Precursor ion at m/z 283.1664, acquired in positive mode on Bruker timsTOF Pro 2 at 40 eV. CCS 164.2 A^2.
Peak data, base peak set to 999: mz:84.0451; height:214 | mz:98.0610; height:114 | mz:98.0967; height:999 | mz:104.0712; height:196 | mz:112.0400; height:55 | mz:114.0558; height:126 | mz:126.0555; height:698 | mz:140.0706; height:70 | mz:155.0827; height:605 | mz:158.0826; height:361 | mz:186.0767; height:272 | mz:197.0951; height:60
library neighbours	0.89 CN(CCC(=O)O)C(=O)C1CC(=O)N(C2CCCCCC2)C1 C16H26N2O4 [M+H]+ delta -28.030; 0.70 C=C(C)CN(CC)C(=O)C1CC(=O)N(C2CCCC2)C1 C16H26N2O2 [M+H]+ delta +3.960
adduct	[M+H]+
candidate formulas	C15H18N6 (-0.6 ppm), C14H22N2O4 (+4.1 ppm), C14H23ClN4 (-7.1 ppm), C11H26N2O4S (-7.8 ppm), C9H20F2N6O2 (-8.7 ppm); 17 CHNOPSFCl formulas within 10 ppm
formula	C14H22N2O4
smiles	CN(CCC(=O)O)C(=O)C1CC(=O)N(C2CCCC2)C1
